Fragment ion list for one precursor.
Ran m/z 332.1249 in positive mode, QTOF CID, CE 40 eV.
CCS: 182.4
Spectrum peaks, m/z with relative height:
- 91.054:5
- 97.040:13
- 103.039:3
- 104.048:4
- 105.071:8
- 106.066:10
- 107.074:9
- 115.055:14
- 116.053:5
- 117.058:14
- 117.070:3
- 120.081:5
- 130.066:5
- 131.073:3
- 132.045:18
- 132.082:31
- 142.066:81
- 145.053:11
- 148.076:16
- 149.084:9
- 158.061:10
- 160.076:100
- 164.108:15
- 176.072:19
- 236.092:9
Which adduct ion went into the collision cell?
[M+H]+
What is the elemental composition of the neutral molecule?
C16H17N3O5
Which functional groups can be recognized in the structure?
carboxylic acid, amide, methoxy, benzene ring, pyrimidine
Structure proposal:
COC(C)(C(=O)O)C(=O)Nc1cccc(Cn2cccnc2=O)c1
